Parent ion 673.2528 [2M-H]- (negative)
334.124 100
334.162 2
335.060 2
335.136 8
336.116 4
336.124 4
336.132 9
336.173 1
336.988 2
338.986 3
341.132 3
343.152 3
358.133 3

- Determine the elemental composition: C15H20ClN5O2
- MS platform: Bruker timsTOF Pro 2
- Collision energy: 20 eV
